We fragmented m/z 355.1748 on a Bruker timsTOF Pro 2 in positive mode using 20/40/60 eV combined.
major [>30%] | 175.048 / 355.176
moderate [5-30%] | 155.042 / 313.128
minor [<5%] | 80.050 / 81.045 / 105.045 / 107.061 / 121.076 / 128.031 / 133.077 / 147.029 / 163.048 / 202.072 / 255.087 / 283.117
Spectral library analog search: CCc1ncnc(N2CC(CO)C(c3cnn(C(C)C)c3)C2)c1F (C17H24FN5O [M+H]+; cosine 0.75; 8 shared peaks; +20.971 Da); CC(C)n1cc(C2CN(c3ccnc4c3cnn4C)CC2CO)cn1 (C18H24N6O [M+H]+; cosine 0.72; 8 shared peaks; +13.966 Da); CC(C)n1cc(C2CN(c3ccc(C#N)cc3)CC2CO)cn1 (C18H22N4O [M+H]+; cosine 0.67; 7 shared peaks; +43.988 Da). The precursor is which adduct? [M+H]+. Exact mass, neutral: 354.1667. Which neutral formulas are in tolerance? C16H28F2O4S (-0.3 ppm), C17H21F3N4O (+2.2 ppm), C16H32Cl2N2S (+3.4 ppm); 52 CHNOPSFCl formulas within 10 ppm. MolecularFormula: C17H21F3N4O. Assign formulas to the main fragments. 313.128 C14H16F3N4O+; 175.048 C7H6F3N2+; 155.042 C7H5F2N2+; 107.061 C6H7N2+. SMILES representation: CC(C)n1cc(C2CN(c3ccnc(C(F)(F)F)c3)CC2CO)cn1.
